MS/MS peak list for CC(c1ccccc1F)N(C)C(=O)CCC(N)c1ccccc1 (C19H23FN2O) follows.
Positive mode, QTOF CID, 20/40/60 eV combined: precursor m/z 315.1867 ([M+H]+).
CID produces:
major, 30-100% at m/z 103.0546; 123.0608; 176.1073; 298.1606.
moderate, 5-30% at m/z 77.0388; 91.0545; 117.0700; 127.0543.
minor, 0-5% at m/z 102.0464; 115.0545; 119.0856; 134.0964; 145.0653.
